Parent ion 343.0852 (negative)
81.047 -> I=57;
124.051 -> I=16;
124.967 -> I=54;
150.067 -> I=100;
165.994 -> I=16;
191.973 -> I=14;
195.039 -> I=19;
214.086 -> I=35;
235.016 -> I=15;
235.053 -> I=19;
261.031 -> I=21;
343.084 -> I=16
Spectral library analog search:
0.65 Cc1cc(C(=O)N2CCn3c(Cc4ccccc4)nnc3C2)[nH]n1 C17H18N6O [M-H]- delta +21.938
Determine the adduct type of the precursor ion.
[M-H]-
Computed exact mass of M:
344.0919
Elemental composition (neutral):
C14H15F3N4OS
Which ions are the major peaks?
261.031 C10H8F3N2OS-; 235.053 C9H10F3N2S-; 195.039 C9H8FN2S-; 150.067 C7H8N3O-; 124.051 C5H6N3O-
Inferred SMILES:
C(=O)(c1cc(C)n[nH]1)N1CCC(c2nc(C(F)(F)F)cs2)CC1
MS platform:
Bruker timsTOF Pro 2
Energy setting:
40 eV
CCS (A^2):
183.5
